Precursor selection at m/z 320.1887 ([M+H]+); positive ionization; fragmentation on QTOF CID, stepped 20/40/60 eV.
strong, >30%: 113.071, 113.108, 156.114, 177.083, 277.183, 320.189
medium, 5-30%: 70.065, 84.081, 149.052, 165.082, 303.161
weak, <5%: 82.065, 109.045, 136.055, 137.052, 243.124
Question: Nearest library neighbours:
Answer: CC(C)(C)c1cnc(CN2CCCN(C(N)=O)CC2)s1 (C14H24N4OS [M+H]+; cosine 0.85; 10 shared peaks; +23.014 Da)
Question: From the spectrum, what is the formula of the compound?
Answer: C16H22FN5O
Question: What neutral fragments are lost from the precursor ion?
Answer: CHNO (isocyanic acid) to 277.183
Question: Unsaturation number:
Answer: 8
Question: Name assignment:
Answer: 4-[(1-ethyl-5-fluoro-1H-1,3-benzodiazol-2-yl)methyl]-1,4-diazepane-1-carboxamide
Question: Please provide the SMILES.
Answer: CCn1c(CN2CCCN(C(N)=O)CC2)nc2cc(F)ccc21
